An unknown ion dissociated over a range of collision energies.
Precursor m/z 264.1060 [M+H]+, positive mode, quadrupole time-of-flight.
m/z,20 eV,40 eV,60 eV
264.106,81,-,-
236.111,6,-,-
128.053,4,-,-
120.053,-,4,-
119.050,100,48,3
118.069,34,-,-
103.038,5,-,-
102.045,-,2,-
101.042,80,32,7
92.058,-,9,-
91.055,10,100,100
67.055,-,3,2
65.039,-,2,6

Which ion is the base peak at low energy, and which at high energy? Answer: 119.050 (C8H7O+) and 91.055 (C7H7+), respectively.
Major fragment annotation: 119.050 C8H7O+; 118.069 C5H12NS+; 101.042 C5H9S+; 91.055 C7H7+. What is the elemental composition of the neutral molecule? C14H17NO2S. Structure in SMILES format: O=C(NCC1CCSC1)C1Cc2ccccc2O1.
